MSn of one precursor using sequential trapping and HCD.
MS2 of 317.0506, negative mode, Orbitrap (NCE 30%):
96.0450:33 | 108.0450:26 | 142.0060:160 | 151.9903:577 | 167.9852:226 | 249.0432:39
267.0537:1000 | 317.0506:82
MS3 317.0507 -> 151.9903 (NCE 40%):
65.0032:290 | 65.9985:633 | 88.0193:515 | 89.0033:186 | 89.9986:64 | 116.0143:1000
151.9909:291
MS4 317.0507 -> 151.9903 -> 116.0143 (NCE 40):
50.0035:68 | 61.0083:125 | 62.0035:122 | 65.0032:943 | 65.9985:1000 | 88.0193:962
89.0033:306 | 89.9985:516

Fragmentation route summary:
C13H12ClF2N2O3- -(C6H9F2NO2)-> C7H3ClNO- -(ClH)-> C7H2NO-
adduct: [M-H]-
formula: C13H13ClF2N2O3
smiles: O=C1CCCC(C(=O)Nc2ccc(Cl)cc2OC(F)F)N1
